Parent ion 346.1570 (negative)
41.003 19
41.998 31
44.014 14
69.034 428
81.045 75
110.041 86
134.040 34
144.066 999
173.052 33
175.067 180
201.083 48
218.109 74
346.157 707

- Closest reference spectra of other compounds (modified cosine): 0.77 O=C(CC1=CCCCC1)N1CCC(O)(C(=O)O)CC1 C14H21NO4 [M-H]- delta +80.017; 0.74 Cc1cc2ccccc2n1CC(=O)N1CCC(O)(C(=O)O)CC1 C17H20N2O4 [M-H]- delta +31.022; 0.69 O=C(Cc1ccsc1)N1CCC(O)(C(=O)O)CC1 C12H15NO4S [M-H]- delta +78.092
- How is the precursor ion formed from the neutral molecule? [M-H]-
- Assigned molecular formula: C18H22FN3O3
- Which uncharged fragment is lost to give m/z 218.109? C6H8O3
- Which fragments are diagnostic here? 41.998 = cyanate
- Any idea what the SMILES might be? Cc1c(C(C)NC(=O)C2(O)CCOCC2)cnn1-c1ccc(F)cc1
- Instrument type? Orbitrap ID-X
- CE: NCE 20/30/45/60 merged
